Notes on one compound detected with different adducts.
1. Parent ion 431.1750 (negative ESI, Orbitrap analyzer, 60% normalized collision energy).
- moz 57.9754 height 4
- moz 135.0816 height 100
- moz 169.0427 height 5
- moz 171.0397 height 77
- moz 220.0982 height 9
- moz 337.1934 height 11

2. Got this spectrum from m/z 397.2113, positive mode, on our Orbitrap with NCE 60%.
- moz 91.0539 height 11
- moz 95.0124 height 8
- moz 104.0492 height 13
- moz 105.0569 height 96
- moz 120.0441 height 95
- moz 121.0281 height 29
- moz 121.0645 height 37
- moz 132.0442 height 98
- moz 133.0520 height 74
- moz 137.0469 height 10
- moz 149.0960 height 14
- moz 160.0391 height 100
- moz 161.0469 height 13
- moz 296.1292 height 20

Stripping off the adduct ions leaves 396.2056 from 431.1750 as [M+Cl]-, 396.2040 from 397.2113 as [M+H]+.
FORMULA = C23H28N2O4
FRAGMENTS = from the [M+H]+ precursor, 160.0391 C9H6NO2+; 133.0520 C8H7NO+; 132.0442 C8H6NO+; 120.0441 C7H6NO+; 105.0569 C7H7N+
SMILES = CC(C)c1ccccc1OCC(=O)Nc1ccc(C(=O)NCC2CCCO2)cc1
